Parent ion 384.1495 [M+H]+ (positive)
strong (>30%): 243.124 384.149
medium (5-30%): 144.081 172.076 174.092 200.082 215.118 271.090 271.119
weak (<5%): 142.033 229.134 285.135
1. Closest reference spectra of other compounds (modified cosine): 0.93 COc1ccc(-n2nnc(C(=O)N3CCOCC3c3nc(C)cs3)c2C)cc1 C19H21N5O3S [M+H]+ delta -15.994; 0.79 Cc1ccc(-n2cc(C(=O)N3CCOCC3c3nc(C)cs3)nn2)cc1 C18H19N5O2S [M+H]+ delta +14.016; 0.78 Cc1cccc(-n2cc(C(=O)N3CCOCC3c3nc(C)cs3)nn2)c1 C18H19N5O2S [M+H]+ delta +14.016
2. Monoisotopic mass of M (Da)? 383.1416
3. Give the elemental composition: C19H21N5O2S
4. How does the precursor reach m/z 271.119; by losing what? C5H7NS
5. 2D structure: Cc1ccc(-n2nnc(C(=O)N3CCOCC3c3nc(C)cs3)c2C)cc1
6. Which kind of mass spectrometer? Bruker timsTOF Pro 2
7. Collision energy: 20 eV
8. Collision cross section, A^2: 193.7
